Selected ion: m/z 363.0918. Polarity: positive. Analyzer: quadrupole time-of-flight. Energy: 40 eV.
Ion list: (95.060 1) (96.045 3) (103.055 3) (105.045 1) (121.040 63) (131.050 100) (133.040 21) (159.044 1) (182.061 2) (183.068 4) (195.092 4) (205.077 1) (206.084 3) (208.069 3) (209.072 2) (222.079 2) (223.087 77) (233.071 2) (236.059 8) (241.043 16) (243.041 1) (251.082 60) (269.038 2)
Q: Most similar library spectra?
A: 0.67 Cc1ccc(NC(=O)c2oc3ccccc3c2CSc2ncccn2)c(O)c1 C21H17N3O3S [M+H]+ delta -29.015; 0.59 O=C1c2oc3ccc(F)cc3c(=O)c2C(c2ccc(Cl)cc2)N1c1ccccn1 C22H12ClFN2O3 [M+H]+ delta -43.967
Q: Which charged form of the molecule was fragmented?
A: [M+H]+
Q: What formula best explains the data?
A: C19H14N4O2S
Q: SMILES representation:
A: O=C(Nc1ccncc1)c1oc2ccccc2c1CSc1ncccn1
